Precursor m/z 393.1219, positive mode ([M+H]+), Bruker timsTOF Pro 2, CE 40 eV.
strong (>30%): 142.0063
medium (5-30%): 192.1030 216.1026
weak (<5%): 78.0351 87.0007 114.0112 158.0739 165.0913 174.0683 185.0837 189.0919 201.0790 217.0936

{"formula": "C19H21ClN2O5", "rdbe": "10", "smiles": "COc1cc2c(cc1OC)C(CC(=O)O)N(C(=O)c1cc(Cl)cn1C)CC2", "name": "2-[2-(4-chloro-1-methyl-1H-pyrrole-2-carbonyl)-6,7-dimethoxy-1,2,3,4-tetrahydroisoquinolin-1-yl]acetic acid"}
